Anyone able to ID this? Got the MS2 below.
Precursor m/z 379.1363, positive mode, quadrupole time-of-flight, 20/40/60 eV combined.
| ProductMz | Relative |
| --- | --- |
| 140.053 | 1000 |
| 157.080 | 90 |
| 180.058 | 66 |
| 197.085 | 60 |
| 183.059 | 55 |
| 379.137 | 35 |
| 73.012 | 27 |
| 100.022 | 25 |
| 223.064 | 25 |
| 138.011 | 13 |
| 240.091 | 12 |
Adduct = [M+H]+
Formula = C18H23ClN4OS
Smiles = Cc1cnc(C(C)(C)NC(=O)NC2CCN(c3cccc(Cl)c3)C2)s1
Name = 1-[1-(3-chlorophenyl)pyrrolidin-3-yl]-3-[2-(5-methyl-1,3-thiazol-2-yl)propan-2-yl]urea
